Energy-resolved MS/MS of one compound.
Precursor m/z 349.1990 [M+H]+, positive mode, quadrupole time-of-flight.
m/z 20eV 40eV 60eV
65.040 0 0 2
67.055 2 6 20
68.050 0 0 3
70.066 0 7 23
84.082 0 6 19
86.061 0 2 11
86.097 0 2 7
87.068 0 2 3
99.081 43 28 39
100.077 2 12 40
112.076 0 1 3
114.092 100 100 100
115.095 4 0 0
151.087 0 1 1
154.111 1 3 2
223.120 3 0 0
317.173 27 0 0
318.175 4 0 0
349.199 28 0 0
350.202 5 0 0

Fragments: 317.173 C15H21N6O2+; 114.092 C6H12NO+; 100.077 C5H10NO+; 99.081 C6H11O+; 86.061 C4H8NO+; 84.082 C5H10N+; 70.066 C4H8N+; 67.055 C5H7+
Formula: C16H24N6O3
Name: 4-(2-{4-[3-(1-methoxycyclopentyl)-1,2,4-oxadiazol-5-yl]-1H-1,2,3-triazol-1-yl}ethyl)morpholine
Smiles: COC1(c2noc(-c3cn(CCN4CCOCC4)nn3)n2)CCCC1
